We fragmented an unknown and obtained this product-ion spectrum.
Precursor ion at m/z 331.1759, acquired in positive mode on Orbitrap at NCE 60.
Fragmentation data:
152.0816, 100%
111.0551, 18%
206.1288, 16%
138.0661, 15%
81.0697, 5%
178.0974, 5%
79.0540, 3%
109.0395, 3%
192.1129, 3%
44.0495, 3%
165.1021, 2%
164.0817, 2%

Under [M+H]+, neutral M equals 331.1759 - 1.0073 = 330.1686 Da.
Considering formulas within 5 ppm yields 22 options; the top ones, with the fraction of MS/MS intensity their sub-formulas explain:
C12H23ClN8O +0.9 ppm, 100%
C11H23N8O2P +1.4 ppm, 100%
C17H22N4O3 -1.7 ppm, 100%
C10H19FN10O2 +3.0 ppm, 100%
Tie-break: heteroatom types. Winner C17H22N4O3 (-1.7 ppm, RDBE 9); runner-up C12H23ClN8O needs more element kinds.
Sub-formulas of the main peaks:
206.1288 C11H16N3O+, loss of C6H7NO2
178.0974 C9H12N3O+, loss of C8H11NO2
152.0816 C7H10N3O+, loss of C10H13NO2
138.0661 C6H8N3O+, loss of C11H15NO2
111.0551 C5H7N2O+, loss of C12H16N2O2
81.0697 C6H9+, loss of C11H14N4O3
Answer: 4-methoxy-6-(3-{[(6-methoxypyridin-2-yl)oxy]methyl}piperidin-1-yl)pyrimidine; C17H22N4O3; c1c(OC)ncnc1N1CCCC(COc2cccc(OC)n2)C1
